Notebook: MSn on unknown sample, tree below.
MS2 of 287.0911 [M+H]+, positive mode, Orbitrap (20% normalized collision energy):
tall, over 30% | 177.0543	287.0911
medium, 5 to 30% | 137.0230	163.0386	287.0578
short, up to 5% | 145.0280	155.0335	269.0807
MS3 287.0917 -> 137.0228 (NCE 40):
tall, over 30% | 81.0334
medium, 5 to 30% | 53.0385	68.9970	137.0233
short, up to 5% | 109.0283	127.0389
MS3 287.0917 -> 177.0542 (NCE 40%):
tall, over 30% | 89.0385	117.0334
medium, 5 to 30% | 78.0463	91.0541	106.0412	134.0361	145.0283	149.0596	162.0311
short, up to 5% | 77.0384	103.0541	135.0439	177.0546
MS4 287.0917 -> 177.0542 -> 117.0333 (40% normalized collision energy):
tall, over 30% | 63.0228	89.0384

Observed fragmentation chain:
C16H15O5+ -(C9H10O2)-> C7H5O3+
C16H15O5+ -(C6H6O2)-> C10H9O3+ -(C2H4O2)-> C8H5O+
- Chemical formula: C16H14O5
- Class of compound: Linear 1,3-diarylpropanoids
- Name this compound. Homobutein
- Structure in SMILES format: COc1cc(C=CC(=O)c2ccc(O)cc2O)ccc1O
- Most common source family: Fabaceae
